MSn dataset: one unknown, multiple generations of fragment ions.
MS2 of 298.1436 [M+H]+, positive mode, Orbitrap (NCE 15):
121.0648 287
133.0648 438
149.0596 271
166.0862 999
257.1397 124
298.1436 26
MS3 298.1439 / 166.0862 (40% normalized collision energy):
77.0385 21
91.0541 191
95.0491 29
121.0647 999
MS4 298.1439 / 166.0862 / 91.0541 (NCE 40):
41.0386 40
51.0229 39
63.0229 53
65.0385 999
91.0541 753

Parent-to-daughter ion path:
C18H20NO3+, minus C9H8O gives C9H12NO2+, minus C2H5NO2 gives C7H7+
{"formula": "C18H19NO3", "smiles": "c1(CC(=O)NC2c3ccccc3CC2O)cccc(OC)c1"}
